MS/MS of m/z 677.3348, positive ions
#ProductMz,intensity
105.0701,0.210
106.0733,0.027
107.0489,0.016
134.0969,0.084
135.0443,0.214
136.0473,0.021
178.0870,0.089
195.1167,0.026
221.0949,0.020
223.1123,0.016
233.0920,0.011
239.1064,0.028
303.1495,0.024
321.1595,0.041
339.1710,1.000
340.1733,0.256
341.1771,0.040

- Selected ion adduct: [2M+H]+
- What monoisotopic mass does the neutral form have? 338.1630
- Elemental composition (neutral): C20H22N2O3
- 2D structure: Cc1ccc(CN2CCC(NCc3ccc(C(=O)O)cc3)C2=O)cc1
- Any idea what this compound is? 4-[({1-[(4-methylphenyl)methyl]-2-oxopyrrolidin-3-yl}amino)methyl]benzoic acid
- Instrument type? Bruker timsTOF Pro 2
- Energy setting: stepped 20/40/60 eV
- Collision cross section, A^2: 259.1
